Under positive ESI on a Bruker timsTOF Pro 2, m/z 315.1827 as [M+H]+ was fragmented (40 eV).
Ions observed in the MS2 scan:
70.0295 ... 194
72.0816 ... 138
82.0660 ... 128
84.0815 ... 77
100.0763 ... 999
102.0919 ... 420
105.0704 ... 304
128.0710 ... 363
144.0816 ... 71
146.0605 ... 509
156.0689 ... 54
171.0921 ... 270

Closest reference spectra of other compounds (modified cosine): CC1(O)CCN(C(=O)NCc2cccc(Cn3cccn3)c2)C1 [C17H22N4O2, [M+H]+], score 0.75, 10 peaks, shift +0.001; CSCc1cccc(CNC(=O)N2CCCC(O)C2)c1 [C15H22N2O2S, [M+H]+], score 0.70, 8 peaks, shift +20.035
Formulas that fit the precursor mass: C17H22N4O2 (+3.7 ppm), C14H26ClF3N2 (+5.6 ppm), C10H19FN10O (+8.6 ppm), C22H22N2 (-9.2 ppm); 26 CHNOPSFCl formulas within 10 ppm
Formula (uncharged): C17H22N4O2
Product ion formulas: 146.0605 C9H8NO+; 102.0919 C5H12NO+; 100.0763 C5H10NO+
Annotated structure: CC1CN(C(=O)NCc2cccc(Cn3cccn3)c2)CCO1
